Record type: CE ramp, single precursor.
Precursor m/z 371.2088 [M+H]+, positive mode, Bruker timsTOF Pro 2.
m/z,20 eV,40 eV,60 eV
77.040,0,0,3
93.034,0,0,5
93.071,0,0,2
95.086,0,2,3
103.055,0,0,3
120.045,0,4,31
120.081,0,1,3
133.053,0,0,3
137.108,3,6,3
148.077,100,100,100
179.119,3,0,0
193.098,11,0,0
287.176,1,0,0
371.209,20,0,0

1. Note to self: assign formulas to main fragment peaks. 193.098 C10H13N2O2+; 148.077 C9H10NO+; 120.045 C7H6NO+
2. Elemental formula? C20H26N4O3
3. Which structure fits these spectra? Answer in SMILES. C1CCCCC(NC(=O)CN2CCOc3ccccc32)(c2noc(C)n2)C1
